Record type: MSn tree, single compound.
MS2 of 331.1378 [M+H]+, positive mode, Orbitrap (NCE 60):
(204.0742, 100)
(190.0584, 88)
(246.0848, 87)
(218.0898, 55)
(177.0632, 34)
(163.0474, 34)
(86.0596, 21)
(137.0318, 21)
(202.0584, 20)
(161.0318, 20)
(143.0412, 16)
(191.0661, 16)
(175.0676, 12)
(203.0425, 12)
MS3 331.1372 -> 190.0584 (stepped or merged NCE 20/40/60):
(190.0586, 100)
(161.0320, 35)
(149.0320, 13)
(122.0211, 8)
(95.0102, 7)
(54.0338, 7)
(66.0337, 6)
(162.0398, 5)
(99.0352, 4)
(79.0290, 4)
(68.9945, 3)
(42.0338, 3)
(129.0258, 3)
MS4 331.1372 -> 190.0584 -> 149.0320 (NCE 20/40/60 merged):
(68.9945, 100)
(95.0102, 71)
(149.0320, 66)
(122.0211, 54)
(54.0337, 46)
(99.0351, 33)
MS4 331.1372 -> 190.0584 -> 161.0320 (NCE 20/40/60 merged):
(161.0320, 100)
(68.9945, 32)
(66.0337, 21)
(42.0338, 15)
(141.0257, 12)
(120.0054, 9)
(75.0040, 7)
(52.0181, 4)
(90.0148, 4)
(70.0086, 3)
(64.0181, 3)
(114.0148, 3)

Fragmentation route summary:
C14H18F3N4O2+ -(C7H11NO2)-> C7H7F3N3+ -(C2H3N)-> C5H4F3N2+
C14H18F3N4O2+ -(C7H11NO2)-> C7H7F3N3+ -(CH3N)-> C6H4F3N2+
formula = C14H17F3N4O2
smiles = C1(C(=O)NC2CC2)CN(c2cc(C(F)(F)F)nc(C)n2)CCO1
name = N-cyclopropyl-4-[2-methyl-6-(trifluoromethyl)pyrimidin-4-yl]morpholine-2-carboxamide
